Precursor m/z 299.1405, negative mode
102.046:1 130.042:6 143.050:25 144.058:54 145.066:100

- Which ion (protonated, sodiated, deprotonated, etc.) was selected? [M-H]-
- If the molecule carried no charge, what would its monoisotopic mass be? 300.1474
- Formulas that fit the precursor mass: C17H20N2O3 (+1.3 ppm), C10H17FN8O2 (+6.4 ppm), C13H26ClFO4 (-8.6 ppm), C10H25N2O6P (+9.2 ppm), C15H19F3N2O (+9.4 ppm); 33 CHNOPSFCl formulas within 10 ppm
- Predicted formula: C17H20N2O3
- Assign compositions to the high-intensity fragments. 145.066 C10H9O-; 144.058 C10H8O-; 143.050 C10H7O-; 130.042 C9H6O-
- Annotation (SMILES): Cc1cc2occ(C(=O)NCC3CCCC(=O)N3)c2cc1C
- Compound: 5,6-dimethyl-N-{[(2R)-6-oxopiperidin-2-yl]methyl}-1-benzofuran-3-carboxamide
- Instrument: Bruker timsTOF Pro 2
- Collision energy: 60 eV
- CCS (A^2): 179.5
